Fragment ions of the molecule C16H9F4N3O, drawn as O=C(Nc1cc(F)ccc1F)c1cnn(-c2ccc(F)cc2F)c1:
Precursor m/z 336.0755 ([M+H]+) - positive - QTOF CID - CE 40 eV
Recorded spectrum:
119.0736[2]
140.0309[9]
151.0355[3]
152.0313[7]
179.0425[7]
180.0260[7]
181.0240[3]
181.0571[3]
207.0371[100]
Ion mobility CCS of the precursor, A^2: 174.6
